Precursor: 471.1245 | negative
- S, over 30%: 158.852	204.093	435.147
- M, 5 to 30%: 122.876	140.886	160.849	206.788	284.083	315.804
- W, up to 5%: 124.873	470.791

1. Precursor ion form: [M+Cl]-
2. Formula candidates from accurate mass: C23H21FN4O4 (+1.0 ppm), C21H23F3N4OS (+1.4 ppm), C22H25FO8 (+4.0 ppm); 114 CHNOPSFCl formulas within 5 ppm
3. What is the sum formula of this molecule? C23H21FN4O4
4. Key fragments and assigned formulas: 435.147 C23H20FN4O4-
5. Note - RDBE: 15
6. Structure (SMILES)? CCc1c(-c2ccc(F)cc2)nn2c1NC(=O)C2CC(=O)Nc1ccccc1C(=O)OC
7. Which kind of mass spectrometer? Orbitrap ID-X
8. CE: stepped or merged NCE 20/30/60
